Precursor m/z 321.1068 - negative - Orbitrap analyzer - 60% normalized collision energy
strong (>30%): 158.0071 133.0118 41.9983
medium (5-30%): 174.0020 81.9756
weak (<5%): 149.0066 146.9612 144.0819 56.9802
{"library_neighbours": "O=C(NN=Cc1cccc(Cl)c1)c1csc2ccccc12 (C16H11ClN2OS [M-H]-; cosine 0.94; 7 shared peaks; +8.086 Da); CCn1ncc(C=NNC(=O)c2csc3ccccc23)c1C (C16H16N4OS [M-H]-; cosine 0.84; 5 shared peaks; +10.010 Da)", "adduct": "[M-H]-", "formula": "C19H18N2OS", "diagnostic_ions": "41.9983 = cyanate", "smiles": "Cc1cc(C)c(C=NNC(=O)c2csc3ccccc23)c(C)c1"}
